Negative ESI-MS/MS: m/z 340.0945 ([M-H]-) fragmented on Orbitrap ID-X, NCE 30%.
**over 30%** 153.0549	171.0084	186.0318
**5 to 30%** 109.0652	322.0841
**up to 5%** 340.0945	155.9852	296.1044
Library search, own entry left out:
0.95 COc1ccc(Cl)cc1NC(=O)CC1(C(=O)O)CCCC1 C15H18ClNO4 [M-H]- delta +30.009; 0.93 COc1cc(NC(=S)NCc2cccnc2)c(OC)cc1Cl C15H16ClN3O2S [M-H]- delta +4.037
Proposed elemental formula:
C16H20ClNO5
Write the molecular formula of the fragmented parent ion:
C16H19ClNO5-
Major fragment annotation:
322.0841 C16H17ClNO4-, 186.0318 C8H9ClNO2-, 153.0549 C8H9O3-, 109.0652 C7H9O-
Elucidated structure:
COc1cc(NC(=O)C2CCCCC2C(=O)O)c(OC)cc1Cl
